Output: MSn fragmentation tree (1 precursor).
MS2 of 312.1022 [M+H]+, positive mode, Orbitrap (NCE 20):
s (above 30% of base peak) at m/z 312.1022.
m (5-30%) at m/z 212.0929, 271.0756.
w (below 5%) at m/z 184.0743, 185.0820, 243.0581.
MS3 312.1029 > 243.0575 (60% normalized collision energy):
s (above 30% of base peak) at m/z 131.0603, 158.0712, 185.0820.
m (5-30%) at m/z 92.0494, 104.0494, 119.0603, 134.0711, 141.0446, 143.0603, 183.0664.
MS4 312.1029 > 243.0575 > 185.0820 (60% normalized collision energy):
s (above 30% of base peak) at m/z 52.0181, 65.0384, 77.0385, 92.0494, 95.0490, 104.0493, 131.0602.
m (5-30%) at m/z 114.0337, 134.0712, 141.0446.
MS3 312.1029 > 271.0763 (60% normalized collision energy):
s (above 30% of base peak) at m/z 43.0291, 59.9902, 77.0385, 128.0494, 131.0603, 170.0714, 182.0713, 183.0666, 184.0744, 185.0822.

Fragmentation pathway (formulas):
C14H14N7S+ -(C3H5N2)-> C11H9N5S+
C14H14N7S+ -(C2H3N)-> C12H11N6S+
{"formula": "C14H13N7S", "smiles": "CC1=Nn2c(nnc2-c2cnn(-c3ccccc3)c2N)SC1"}
